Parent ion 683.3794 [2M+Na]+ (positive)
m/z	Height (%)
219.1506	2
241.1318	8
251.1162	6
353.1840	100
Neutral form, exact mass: 330.1943
So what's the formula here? C19H26N2O3
Deduce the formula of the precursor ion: C38H52N4NaO6+
Q: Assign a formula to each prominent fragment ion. 353.1840 C19H26N2NaO3+, 251.1162 C14H16N2NaO+, 241.1318 C13H18N2NaO+
Give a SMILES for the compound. Cc1cc(C)c(N2CCC(NC(=O)C3(O)CCCC3)C2=O)c(C)c1
Record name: 1-hydroxy-N-[2-oxo-1-(2,4,6-trimethylphenyl)pyrrolidin-3-yl]cyclopentane-1-carboxamide
Which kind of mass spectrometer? Bruker timsTOF Pro 2
Which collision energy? 60 eV
CCS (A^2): 259.8
